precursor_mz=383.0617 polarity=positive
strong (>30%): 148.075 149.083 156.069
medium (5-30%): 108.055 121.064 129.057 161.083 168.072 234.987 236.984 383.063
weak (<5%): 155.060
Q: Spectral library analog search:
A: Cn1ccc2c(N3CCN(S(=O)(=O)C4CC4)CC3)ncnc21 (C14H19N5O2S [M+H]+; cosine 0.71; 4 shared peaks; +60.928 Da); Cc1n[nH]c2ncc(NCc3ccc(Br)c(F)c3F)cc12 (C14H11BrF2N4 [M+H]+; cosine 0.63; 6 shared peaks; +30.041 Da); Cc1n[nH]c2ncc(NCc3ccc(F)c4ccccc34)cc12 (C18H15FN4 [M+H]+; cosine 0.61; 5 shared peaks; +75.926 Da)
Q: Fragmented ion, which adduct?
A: [M+H]+
Q: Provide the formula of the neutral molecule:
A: C17H15BrN6
Q: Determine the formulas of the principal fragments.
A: 234.987 C10H8BrN2+; 161.083 C8H9N4+; 156.069 C10H8N2+; 155.060 C10H7N2+; 149.083 C7H9N4+; 148.075 C7H8N4+
Q: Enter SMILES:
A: Cc1n[nH]c2ncc(NCc3c[nH]nc3-c3ccc(Br)cc3)cc12
Q: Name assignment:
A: N-{[3-(4-bromophenyl)-1H-pyrazol-4-yl]methyl}-3-methyl-1H-pyrazolo[3,4-b]pyridin-5-amine
Q: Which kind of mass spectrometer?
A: Bruker timsTOF Pro 2
Q: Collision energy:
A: 40 eV
Q: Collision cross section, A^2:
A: 175.8
